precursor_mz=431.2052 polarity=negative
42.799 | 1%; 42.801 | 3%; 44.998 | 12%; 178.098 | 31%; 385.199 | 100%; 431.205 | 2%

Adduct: [M+HCOO]-
Neutral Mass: 386.2066
Formula: C19H26N6O3
Neutral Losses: CH2O2 (formic acid from the adduct) to 385.199
Groups: urea; pyridine; morpholine; pyrazole
Smiles: Cn1cc(C2OCCCC2NC(=O)Nc2ccc(N3CCOCC3)nc2)cn1
Instrument: Orbitrap ID-X
Collision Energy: NCE 15
